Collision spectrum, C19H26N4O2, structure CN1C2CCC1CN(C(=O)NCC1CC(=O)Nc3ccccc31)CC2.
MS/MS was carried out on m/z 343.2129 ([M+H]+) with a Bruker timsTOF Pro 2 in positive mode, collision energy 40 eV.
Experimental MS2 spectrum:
- 98.0968, 0.044
- 99.0560, 0.032
- 111.0558, 0.079
- 113.0717, 0.039
- 113.1078, 0.084
- 118.0657, 0.023
- 125.0712, 0.033
- 139.1242, 0.030
- 141.1395, 1.000
- 152.0951, 0.025
- 160.0766, 0.026
- 167.1189, 0.617
CCS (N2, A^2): 176.0
